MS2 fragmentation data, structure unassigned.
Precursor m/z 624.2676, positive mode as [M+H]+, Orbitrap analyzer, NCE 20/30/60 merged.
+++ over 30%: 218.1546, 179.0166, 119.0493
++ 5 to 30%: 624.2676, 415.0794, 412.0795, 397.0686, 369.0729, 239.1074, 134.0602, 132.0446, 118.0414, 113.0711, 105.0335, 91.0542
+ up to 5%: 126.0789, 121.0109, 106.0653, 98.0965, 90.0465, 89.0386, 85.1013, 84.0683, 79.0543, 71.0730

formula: C32H41N5O4S2
smiles: COc1cc(C)c(Sc2cnc(NC(=O)c3ccc(CNC(C)C(C)(C)C)cc3)s2)cc1C(=O)N1CCN(C(C)=O)CC1
